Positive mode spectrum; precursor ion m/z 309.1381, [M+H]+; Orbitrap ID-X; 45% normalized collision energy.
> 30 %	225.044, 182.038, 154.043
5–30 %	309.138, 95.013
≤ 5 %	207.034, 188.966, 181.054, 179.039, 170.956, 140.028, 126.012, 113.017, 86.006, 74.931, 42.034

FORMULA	C14H20N4O2S
SMILES	CCCCCCn1c(=O)c2c(nc3n2CCS3)n(C)c1=O
